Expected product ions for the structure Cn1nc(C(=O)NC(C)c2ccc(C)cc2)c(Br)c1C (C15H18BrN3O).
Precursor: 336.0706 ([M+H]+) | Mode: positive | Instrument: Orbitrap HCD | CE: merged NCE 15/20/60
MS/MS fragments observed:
217.992:100[C6H9BrN3O+] 119.085:58[C9H11+] 200.966:34[C6H6BrN2O+] 91.054:12[C7H7+] 117.070:9[C9H9+] 336.071:6[C15H19BrN3O+] 56.049:3[C3H6N+]
